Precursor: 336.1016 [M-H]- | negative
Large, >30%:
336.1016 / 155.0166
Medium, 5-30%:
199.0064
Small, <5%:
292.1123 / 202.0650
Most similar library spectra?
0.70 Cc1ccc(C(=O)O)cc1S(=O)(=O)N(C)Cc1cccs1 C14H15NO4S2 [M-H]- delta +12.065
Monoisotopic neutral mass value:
337.1096
Determine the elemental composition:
C15H19N3O4S
What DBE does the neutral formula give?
8
Write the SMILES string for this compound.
c1(C(=O)O)cc(S(=O)(=O)Nc2cc(C(C)(C)C)[nH]n2)ccc1C
Instrument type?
Orbitrap ID-X
CE:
20% (normalized)
